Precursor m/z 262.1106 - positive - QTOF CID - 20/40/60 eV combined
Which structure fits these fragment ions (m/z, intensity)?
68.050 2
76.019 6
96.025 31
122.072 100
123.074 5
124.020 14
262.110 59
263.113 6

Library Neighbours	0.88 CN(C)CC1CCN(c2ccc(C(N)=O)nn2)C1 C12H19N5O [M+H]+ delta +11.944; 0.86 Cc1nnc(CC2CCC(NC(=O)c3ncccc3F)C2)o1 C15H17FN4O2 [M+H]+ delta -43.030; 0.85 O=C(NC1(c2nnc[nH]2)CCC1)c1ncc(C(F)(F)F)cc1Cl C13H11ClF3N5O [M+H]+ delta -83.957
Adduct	[M+H]+
Neutral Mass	261.1026
Formula	C12H12FN5O
Precursor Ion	C12H13FN5O+
Fragments	124.020 C6H3FNO+, 96.025 C5H3FN+, 76.019 C5H2N+
Smiles	Fc1cncc(C(=O)NC2CCCn3ncnc32)c1
Name	5-fluoro-N-{5H,6H,7H,8H-[1,2,4]triazolo[1,5-a]pyridin-8-yl}pyridine-3-carboxamide
